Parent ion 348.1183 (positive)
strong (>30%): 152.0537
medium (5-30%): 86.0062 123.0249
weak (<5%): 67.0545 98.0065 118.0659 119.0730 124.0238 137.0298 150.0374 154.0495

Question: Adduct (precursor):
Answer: [M+H]+
Question: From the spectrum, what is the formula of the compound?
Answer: C17H18FN3O2S
Question: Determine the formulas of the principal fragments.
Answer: 123.0249 C7H4FO+, 86.0062 C3H4NS+
Question: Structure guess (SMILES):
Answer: O=C(CNC(=O)c1cccc(F)c1)NC1(c2nccs2)CCCC1
Question: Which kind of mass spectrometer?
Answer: Bruker timsTOF Pro 2
Question: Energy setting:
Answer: 40 eV
Question: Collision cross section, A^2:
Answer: 178.7
